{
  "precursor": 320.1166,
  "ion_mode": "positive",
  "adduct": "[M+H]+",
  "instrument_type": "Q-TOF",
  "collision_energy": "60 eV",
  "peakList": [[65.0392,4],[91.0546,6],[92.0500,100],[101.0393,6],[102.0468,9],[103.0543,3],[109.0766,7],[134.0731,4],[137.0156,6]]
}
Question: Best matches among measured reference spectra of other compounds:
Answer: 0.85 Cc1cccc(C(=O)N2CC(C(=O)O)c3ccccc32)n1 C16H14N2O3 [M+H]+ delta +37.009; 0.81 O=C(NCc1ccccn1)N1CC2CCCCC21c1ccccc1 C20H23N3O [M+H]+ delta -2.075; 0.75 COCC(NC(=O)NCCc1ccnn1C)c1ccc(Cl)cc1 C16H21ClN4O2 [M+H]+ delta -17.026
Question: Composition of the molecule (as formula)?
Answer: C16H18ClN3O2
Question: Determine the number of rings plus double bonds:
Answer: 9
Question: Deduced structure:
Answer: c1cc(C(COC)NC(=O)NCc2ccccn2)ccc1Cl
